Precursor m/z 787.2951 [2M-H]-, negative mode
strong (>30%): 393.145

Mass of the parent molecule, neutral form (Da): 394.1529. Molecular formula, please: C22H22N2O5. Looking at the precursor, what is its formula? C44H43N4O10-. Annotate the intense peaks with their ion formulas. 393.145 C22H21N2O5-. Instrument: Bruker timsTOF Pro 2. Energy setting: 20 eV. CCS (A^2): 270.8.
